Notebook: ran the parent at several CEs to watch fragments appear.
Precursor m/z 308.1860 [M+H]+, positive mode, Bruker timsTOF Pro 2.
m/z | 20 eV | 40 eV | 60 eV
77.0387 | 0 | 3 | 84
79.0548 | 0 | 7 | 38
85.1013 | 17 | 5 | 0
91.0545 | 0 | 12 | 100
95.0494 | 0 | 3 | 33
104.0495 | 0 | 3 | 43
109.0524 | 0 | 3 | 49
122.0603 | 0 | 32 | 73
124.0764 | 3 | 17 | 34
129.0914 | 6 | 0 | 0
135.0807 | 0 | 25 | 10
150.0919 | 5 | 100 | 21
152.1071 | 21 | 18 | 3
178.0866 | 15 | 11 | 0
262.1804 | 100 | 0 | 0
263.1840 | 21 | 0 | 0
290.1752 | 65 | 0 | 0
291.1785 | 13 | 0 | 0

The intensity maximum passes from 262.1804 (C16H24NO2+) at low energy to 91.0545 (C7H7+) at high energy.
1. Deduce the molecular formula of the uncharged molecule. C17H25NO4
2. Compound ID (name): 3-[(3-ethoxy-4-methylphenyl)carbamoyl]-2,2-diethylpropanoic acid
3. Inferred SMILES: CCOc1cc(NC(=O)CC(CC)(CC)C(=O)O)ccc1C
